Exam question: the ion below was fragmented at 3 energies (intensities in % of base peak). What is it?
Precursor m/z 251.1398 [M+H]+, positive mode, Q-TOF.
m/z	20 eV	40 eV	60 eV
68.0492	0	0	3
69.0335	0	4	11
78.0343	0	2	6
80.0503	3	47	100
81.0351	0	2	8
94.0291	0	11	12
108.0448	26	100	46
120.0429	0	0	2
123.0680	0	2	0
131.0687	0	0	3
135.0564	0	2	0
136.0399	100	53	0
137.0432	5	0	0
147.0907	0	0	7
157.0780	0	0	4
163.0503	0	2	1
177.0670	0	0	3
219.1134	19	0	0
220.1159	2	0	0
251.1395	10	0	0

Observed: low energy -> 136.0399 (C7H6NO2+) base peak; high energy -> 80.0503 (C5H6N+) base peak.
- Key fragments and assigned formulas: 219.1134 C12H15N2O2+; 136.0399 C7H6NO2+; 108.0448 C6H6NO+; 94.0291 C5H4NO+; 80.0503 C5H6N+; 69.0335 C4H5O+
- Which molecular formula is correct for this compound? C13H18N2O3
- Please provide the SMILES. C1CC1N(CCOC)C(=O)c1ncoc1C1CC1
